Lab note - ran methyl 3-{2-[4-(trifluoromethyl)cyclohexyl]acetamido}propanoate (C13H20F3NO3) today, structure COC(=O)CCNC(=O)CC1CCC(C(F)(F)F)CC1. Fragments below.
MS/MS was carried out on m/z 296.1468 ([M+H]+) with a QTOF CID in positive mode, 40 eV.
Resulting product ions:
strong (>30%): 104.0713 125.0763 145.0827 165.0892
medium (5-30%): 72.0450 75.0444 79.0551 81.0704 85.0459 87.0442 97.0452 103.0359 117.0514 123.0422 123.0612 193.0845
